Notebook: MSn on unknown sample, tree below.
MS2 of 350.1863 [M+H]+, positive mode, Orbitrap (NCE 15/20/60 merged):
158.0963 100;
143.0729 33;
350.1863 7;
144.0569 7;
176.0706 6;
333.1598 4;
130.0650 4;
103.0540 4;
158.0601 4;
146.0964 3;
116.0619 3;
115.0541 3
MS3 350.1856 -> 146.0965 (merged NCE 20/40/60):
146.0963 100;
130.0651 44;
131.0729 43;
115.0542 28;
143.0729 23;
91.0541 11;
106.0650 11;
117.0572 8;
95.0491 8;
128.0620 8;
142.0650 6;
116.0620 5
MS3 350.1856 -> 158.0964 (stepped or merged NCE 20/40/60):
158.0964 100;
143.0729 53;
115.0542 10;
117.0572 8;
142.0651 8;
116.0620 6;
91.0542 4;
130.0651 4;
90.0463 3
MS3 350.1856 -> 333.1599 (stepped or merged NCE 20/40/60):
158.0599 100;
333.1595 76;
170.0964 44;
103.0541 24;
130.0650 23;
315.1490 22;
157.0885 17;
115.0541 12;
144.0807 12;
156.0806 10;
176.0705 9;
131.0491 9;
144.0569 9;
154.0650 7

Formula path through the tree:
C21H24N3O2+ -(C11H12N2O2)-> C10H12N+
C21H24N3O2+ -(C10H12N2O2)-> C11H12N+
C21H24N3O2+ -(H3N)-> C21H21N2O2+
FORMULA	C21H23N3O2
CLASS	Organoheterocyclic compounds > Indoles and derivatives > Tryptamines and derivatives
SMILES	Cc1[nH]c2ccccc2c1CCNCc1ccc(C=CC(=O)NO)cc1
NAME	Panobinostat
